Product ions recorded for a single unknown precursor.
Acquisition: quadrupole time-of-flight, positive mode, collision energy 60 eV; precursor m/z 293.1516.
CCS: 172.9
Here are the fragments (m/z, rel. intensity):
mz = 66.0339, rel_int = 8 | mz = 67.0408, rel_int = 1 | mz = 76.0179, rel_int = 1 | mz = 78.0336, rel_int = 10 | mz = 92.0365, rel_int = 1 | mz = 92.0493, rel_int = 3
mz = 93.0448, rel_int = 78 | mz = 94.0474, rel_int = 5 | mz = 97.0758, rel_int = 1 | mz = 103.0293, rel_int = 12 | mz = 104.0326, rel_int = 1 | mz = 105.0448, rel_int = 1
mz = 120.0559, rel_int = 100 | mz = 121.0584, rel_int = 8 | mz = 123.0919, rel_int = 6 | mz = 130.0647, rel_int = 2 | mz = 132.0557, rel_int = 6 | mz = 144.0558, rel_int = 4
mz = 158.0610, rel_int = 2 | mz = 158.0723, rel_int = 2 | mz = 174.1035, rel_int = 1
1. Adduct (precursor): [M+H]+
2. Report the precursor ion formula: C16H17N6+
3. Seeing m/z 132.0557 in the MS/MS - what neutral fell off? C9H11N3
4. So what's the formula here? C16H16N6
5. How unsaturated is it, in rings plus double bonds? 12
6. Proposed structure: CC(C)C(Nc1ccc(C#N)cn1)c1nnc2ccccn12
